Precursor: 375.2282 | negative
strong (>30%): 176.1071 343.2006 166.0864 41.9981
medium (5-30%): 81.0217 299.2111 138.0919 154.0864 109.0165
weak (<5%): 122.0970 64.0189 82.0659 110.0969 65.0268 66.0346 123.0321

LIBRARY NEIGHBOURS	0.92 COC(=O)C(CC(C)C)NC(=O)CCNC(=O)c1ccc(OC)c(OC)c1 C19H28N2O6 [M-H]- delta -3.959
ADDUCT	[M-H]-
NEUTRAL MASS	376.2362
FORMULA	C21H32N2O4
FRAGMENTS	343.2006 C20H27N2O3-; 176.1071 C11H14NO-; 166.0864 C9H12NO2-; 81.0217 C4H3NO-; 41.9981 CNO-
NEUTRAL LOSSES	CH4O (methanol) to 343.2006
SMILES	C(CC(=O)NC(CC(C)C)C(=O)OC)NC(=O)c1ccc(C(C)(C)C)cc1
INSTRUMENT	Orbitrap ID-X, MSn scans merged into one pseudo-MS2
COLLISION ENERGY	stepped or merged NCE 15/20/40/60
